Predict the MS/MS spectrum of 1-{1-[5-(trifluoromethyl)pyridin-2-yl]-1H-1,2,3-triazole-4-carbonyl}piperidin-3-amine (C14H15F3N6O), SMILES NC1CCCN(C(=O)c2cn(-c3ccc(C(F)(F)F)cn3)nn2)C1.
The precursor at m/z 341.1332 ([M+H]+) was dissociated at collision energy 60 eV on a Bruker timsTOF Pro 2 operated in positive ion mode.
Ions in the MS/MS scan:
MZ=82.066|INT=5 C5H8N+
MZ=84.081|INT=12 C5H10N+
MZ=126.016|INT=20
MZ=138.016|INT=3
MZ=146.022|INT=100 C6H3F3N+
MZ=148.038|INT=3 C6H5F3N+
MZ=151.087|INT=3
MZ=158.022|INT=11
MZ=164.032|INT=8
MZ=166.022|INT=4
MZ=167.042|INT=2
MZ=173.033|INT=2
MZ=175.049|INT=22
MZ=185.033|INT=6
MZ=187.049|INT=13
MZ=213.028|INT=9
Ion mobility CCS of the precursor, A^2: 181.5
